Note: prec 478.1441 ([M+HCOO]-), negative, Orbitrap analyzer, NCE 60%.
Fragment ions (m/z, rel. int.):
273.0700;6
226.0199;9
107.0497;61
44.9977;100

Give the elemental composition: C24H23N3O3S. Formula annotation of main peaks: 273.0700 C14H13N2O2S-, 107.0497 C7H7O-. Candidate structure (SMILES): S1c2cc(CNC(=O)COc3cccc(C)c3)ccc2N(CC)C(=O)c2cccnc21. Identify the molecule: N-[(6-ETHYL-5-OXO-5,6-DIHYDROPYRIDO[2,3-B][1,5]BENZOTHIAZEPIN-9-YL)METHYL]-2-(3-METHYLPHENOXY)ACETAMIDE.
